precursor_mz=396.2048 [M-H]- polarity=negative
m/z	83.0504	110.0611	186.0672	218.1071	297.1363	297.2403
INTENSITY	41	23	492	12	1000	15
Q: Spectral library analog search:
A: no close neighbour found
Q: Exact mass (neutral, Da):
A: 397.2114
Q: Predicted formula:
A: C21H27N5O3
Q: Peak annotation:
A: 297.1363 C16H17N4O2-, 186.0672 C10H8N3O-, 83.0504 C5H7O-
Q: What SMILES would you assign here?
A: CC(C)CNC(=O)N1CCCC(C(=O)Nc2ccc(Oc3ncccn3)cc2)C1
Q: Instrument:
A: Bruker timsTOF Pro 2
Q: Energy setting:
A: 40 eV
Q: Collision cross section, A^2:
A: 201.5
